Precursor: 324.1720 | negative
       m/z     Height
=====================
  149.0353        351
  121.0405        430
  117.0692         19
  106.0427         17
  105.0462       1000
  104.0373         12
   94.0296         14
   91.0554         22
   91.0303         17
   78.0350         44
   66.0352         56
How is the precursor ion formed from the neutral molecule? [M-H]-. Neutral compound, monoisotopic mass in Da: 325.1790. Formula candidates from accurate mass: C19H23N3O2 (+0.8 ppm), C16H24FN3O3 (-2.7 ppm), C12H20FN9O (+5.5 ppm); 28 CHNOPSFCl formulas within 10 ppm. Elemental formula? C19H23N3O2. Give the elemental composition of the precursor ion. C19H22N3O2-. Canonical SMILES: O=C(NCC(=O)N1CCC(Cc2ccccc2)CC1)c1ccc[nH]1. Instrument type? Bruker timsTOF Pro 2. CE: 40 eV. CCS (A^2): 176.5.
